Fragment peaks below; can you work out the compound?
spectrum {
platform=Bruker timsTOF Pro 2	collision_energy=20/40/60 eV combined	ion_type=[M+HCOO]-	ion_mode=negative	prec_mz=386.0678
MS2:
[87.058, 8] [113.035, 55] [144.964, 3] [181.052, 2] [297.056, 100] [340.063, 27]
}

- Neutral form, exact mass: 341.0698
- Fragment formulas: 340.063 C15H16Cl2N3O2-, 297.056 C14H15Cl2N2O-, 113.035 C4H5N2O2-, 87.058 C3H7N2O-
- Top-ranked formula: C15H17Cl2N3O2
- Name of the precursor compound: [(2S)-1-[4-(3,4-dichlorophenyl)-1,2,3,6-tetrahydropyridin-1-yl]-1-oxopropan-2-yl]urea
- What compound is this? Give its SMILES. c1(Cl)cc(C2=CCN(C(=O)C(C)NC(N)=O)CC2)ccc1Cl
